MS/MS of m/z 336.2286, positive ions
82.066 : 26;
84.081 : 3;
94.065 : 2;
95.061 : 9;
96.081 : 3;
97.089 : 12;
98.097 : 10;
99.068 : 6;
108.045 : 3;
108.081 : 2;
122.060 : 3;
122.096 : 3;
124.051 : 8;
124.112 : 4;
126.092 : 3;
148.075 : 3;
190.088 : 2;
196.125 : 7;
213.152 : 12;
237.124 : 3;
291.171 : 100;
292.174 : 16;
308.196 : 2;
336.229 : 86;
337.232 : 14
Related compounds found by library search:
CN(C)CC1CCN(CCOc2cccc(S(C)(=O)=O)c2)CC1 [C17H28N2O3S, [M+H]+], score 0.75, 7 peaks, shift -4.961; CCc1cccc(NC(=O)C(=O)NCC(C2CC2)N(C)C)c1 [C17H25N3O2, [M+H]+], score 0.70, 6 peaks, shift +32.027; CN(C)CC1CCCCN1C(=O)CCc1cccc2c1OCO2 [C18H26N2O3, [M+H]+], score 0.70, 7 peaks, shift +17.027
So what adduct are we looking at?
[M+H]+
What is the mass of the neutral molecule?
335.2209
Deduce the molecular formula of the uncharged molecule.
C18H29N3O3
Identify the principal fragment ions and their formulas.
291.171 C16H23N2O3+; 97.089 C6H11N+; 82.066 C5H8N+
Report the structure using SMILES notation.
CC(=O)Nc1ccc(OCC(O)CN2CCC(C)(N(C)C)C2)cc1
Which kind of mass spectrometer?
Bruker timsTOF Pro 2
Energy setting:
20/40/60 eV combined
CCS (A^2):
171.6
